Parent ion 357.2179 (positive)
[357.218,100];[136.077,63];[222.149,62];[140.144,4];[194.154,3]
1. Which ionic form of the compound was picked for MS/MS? [M+H]+
2. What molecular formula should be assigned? C21H28N2O3
3. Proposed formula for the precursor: C21H29N2O3+
4. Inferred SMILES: COc1ccccc1N1CC(C(=O)N2CCCC3CCCCC32)CC1=O
5. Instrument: Bruker timsTOF Pro 2
6. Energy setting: 20 eV
7. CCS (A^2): 188.1
